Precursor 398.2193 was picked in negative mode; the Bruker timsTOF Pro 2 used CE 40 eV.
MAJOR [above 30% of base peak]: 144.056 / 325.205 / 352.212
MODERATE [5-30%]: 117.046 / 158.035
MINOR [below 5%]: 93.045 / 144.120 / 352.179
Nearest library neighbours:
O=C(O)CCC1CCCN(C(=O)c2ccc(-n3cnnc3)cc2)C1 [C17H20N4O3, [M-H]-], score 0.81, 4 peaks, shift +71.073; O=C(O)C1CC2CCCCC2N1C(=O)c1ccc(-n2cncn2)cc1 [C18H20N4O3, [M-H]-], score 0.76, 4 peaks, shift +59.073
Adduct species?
[M+HCOO]-
Formulas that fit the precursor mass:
C20H27N5O (-1.3 ppm), C17H33F2NO2S (+3.1 ppm), C18H32N3O2P (-6.0 ppm), C23H31NS (+9.6 ppm); 22 CHNOPSFCl formulas within 10 ppm
Neutral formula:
C20H27N5O
Note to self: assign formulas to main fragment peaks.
352.212 C20H26N5O-; 325.205 C19H25N4O-; 144.056 C8H6N3-
Write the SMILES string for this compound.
CN1CCC2(CCC(NC(=O)c3cnn(-c4cccnc4)c3)CC2)CC1
So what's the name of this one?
N-{3-methyl-3-azaspiro[5.5]undecan-9-yl}-1-(pyridin-3-yl)-1H-pyrazole-4-carboxamide
